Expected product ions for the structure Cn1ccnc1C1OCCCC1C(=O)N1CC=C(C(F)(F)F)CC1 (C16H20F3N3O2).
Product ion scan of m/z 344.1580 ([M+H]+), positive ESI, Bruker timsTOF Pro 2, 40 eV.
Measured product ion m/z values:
strong (>30%): 193.0980
medium (5-30%): 109.0400 111.0444 147.0924 149.1076 165.0667 175.0873 178.0479
CCS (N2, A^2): 173.9
